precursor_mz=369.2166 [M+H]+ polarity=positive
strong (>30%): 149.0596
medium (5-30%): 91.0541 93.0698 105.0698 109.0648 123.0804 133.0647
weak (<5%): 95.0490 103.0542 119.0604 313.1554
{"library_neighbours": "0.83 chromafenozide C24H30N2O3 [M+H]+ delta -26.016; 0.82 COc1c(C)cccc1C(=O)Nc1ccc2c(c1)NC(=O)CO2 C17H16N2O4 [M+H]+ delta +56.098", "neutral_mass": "368.2100", "formula": "C22H28N2O3", "fragments": "149.0596 C9H9O2+; 133.0647 C9H9O+; 91.0541 C7H7+", "class": "Benzenoids > Benzene and substituted derivatives > Benzoic acids and derivatives", "name": "Methoxyfenozide", "smiles": "COc1cccc(C(=O)NN(C(=O)c2cc(C)cc(C)c2)C(C)(C)C)c1C", "instrument": "Orbitrap ID-X", "collision_energy": "merged NCE 15/20/60"}
